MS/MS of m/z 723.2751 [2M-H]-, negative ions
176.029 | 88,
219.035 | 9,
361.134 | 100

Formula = C17H22N4O3S
Fragments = 361.134 C17H21N4O3S-; 219.035 C9H7N4OS-; 176.029 C8H6N3S-
Smiles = CCC(CC)(CC(=O)OC)NC(=O)Nc1nc(-c2ccccc2)ns1
Instrument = Bruker timsTOF Pro 2
Collision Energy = 20/40/60 eV combined
Ccs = 254.9
